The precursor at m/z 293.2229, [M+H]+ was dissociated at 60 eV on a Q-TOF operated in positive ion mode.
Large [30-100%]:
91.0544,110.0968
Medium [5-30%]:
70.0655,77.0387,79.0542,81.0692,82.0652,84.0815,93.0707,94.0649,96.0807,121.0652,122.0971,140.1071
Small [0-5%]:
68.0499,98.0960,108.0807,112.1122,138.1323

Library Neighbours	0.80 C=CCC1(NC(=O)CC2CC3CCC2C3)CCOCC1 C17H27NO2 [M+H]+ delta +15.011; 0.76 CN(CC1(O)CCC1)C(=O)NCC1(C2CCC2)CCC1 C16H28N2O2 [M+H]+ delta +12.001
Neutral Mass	292.2151
Formula	C17H28N2O2
Fragments	110.0968 C7H12N+, 96.0807 C6H10N+, 91.0544 C7H7+
Smiles	Cc1ccccc1OCCCN1CCC(O)(CCN)CC1
